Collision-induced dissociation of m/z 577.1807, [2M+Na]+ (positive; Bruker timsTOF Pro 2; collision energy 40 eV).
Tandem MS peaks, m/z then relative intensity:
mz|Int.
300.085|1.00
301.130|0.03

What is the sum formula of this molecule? C14H15NO5
Interpreted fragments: 300.085 C14H15NNaO5+
Ring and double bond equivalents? 8
